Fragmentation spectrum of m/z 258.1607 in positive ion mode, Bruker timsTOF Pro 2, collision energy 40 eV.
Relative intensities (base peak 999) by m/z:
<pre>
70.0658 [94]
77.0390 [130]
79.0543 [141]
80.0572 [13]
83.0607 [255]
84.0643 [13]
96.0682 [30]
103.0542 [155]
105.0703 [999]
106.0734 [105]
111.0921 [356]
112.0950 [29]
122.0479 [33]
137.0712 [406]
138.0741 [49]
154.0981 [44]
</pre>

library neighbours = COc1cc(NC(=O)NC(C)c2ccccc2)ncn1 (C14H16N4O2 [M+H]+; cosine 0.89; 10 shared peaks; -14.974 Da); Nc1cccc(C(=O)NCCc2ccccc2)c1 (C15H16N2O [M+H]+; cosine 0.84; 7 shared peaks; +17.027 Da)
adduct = [M+H]+
neutral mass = 257.1528
formula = C15H19N3O
precursor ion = C15H20N3O+
fragments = 137.0712 C7H9N2O+; 111.0921 C6H11N2+; 105.0703 C8H9+; 103.0542 C8H7+; 83.0607 C4H7N2+
smiles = CCc1c(C(=O)NC(C)c2ccccc2)cnn1C
